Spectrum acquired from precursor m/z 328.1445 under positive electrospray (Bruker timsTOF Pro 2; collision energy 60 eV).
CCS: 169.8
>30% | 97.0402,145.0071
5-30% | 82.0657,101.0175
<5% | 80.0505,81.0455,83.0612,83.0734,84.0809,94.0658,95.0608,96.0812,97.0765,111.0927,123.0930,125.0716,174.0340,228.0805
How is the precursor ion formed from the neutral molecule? [M+H]+. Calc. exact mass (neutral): 327.1365. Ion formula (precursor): C13H22N5O3S+. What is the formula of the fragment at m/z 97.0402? C4H5N2O+. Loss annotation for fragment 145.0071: C9H17N3O. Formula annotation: C13H21N5O3S. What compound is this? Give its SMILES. n1ccc(S(=O)(=O)N2CCCC(N3CCNCC3=O)C2)n1C. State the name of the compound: 1-{1-[(1-methyl-1H-pyrazol-5-yl)sulfonyl]piperidin-3-yl}piperazin-2-one.
